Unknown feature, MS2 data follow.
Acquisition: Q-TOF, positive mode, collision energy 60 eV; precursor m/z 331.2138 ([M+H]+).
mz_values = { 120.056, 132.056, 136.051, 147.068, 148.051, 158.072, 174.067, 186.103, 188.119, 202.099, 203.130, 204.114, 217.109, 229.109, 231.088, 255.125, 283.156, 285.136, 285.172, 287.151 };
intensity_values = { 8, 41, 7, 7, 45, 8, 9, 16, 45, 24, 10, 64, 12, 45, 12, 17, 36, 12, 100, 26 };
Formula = C18H26N4O2
Smiles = c1(-c2ccc(N3CCCCC3)nc2)noc(C(CC)(CC)CO)n1
Name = 2-ethyl-2-{3-[6-(piperidin-1-yl)pyridin-3-yl]-1,2,4-oxadiazol-5-yl}butan-1-ol
